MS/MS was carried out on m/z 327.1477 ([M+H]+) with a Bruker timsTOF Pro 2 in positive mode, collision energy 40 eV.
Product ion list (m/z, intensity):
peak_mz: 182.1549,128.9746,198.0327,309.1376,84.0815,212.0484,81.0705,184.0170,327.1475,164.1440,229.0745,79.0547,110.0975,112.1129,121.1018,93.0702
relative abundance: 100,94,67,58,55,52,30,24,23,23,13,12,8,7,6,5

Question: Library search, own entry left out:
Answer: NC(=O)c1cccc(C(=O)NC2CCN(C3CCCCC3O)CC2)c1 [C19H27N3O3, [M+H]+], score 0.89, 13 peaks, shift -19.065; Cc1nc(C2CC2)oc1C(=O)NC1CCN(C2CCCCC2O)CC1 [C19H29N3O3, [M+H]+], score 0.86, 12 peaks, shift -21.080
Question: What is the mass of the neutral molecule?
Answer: 326.1397
Question: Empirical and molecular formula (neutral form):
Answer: C16H23ClN2O3
Question: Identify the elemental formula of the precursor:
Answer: C16H24ClN2O3+
Question: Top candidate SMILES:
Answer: O=C(NC1CCN(C2CCCCC2O)CC1)c1ccoc1Cl
